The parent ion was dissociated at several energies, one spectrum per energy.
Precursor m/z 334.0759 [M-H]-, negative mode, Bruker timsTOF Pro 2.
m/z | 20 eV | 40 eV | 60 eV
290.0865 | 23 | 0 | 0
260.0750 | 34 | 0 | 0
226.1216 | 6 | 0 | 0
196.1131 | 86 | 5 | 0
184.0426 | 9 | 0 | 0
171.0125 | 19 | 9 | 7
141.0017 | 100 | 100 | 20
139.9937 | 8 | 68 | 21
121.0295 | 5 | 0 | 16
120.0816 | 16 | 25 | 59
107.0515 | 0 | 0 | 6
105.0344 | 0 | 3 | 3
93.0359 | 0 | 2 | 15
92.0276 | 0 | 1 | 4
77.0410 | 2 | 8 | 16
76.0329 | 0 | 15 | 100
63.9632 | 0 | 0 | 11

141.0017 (C6H5O2S-) is most intense at low collision energy but is overtaken by 76.0329 (C6H4-) at high collision energy.
{"fragments": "290.0865 C15H16NO3S-, 260.0750 C14H14NO2S-, 171.0125 C7H7O3S-, 141.0017 C6H5O2S-, 139.9937 C6H4O2S-, 121.0295 C7H5O2-, 120.0816 C8H10N-, 93.0359 C6H5O-", "formula": "C16H17NO5S", "smiles": "COc1ccc(S(=O)(=O)N(C)c2cccc(C)c2)cc1C(=O)O"}
